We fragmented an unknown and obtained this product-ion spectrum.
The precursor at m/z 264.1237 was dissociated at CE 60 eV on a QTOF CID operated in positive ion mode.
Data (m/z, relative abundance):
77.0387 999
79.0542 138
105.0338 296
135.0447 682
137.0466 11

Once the [M+H]+ adduct is accounted for, M = 264.1237 - 1.0073 = 263.1164 Da.
With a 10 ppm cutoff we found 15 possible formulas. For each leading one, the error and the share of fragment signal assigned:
C7H17N7O2S -0.1 ppm, 86%
C14H17NO4 +2.5 ppm, 100%
C12H14FN5O -6.9 ppm, 68%
C7H14FN7O3 +8.4 ppm, 86%
C5H16F3N7S +9.2 ppm, 86%
We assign C14H17NO4, which fits the MS/MS peaks best (+2.5 ppm; RDBE = 7).
Identify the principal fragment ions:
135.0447 C8H7O2+, loss of C6H11NO2; methylenedioxybenzyl or methoxybenzoyl
105.0338 C7H5O+, loss of C7H13NO3
79.0542 C6H7+, loss of C8H11NO4
77.0387 C6H5+, loss of C8H13NO4; phenyl
Suggested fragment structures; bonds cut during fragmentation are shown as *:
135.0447 *Cc1ccc2c(c1)OCO2
Pretty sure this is CN(Cc1ccc2c(c1)OCO2)C(=O)C1CCCO1 - formula checks out as C14H17NO4.
